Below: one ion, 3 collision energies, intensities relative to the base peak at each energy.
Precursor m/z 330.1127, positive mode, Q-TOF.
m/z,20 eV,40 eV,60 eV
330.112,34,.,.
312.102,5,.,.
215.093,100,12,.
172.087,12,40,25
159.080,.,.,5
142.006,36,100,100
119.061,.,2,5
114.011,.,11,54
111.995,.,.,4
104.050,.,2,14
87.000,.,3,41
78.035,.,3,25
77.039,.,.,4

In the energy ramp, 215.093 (C11H11N4O+) starts as the base peak and 142.006 (C6H5ClNO+) ends as it.
ADDUCT	[M+H]+
FORMULA	C16H16ClN5O
SMILES	Cn1cc(Cl)cc1C(=O)NCCc1nc(-c2ccccc2)n[nH]1
NAME	4-chloro-1-methyl-N-[2-(3-phenyl-1H-1,2,4-triazol-5-yl)ethyl]-1H-pyrrole-2-carboxamide
